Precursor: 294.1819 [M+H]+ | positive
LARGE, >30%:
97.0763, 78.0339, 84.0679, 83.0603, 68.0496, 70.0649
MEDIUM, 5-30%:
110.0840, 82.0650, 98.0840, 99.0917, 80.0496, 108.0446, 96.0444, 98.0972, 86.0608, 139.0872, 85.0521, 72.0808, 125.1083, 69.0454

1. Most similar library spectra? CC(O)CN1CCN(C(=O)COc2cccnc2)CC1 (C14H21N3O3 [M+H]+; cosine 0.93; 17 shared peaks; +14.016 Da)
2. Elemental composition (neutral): C15H23N3O3
3. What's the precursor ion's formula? C15H24N3O3+
4. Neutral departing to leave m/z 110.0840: C9H14NO3
5. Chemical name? 1-[4-(2-hydroxybutyl)piperazin-1-yl]-2-(pyridin-3-yloxy)ethan-1-one
6. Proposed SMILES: CCC(O)CN1CCN(C(=O)COc2cccnc2)CC1
7. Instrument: Bruker timsTOF Pro 2
8. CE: 60 eV
9. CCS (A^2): 165.2
